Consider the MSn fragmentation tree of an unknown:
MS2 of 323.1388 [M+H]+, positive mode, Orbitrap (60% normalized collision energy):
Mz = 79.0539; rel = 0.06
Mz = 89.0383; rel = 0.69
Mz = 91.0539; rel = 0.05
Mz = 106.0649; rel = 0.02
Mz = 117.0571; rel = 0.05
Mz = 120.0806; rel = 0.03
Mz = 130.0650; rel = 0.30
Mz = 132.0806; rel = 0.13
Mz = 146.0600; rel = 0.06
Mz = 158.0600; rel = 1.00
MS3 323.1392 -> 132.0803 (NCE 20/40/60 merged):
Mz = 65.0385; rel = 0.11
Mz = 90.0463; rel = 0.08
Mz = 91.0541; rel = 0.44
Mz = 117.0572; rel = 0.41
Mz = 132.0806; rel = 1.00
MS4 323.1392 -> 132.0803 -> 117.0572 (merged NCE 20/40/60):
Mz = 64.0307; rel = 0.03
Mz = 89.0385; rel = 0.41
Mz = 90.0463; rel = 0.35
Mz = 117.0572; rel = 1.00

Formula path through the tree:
C19H19N2O3+ -(C10H9NO3)-> C9H10N+ -(CH3)-> C8H7N+
- Empirical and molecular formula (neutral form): C19H18N2O3
- Connectivity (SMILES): Cn1c(C(=O)NC(Cc2ccccc2)C(=O)O)cc2ccccc21
- What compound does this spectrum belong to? EiM08-36801
